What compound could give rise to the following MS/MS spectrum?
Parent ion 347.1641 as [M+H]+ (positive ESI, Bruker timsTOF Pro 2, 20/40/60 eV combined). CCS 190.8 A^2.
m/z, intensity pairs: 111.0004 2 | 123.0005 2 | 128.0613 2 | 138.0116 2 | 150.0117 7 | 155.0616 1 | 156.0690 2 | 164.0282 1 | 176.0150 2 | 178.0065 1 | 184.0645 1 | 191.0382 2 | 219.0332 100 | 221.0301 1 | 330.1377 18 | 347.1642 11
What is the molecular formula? C18H23ClN4O. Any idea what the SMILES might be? c1cc(-n2cc(C(=O)N3CCCC(C(C)N)C3)c(C)n2)ccc1Cl.
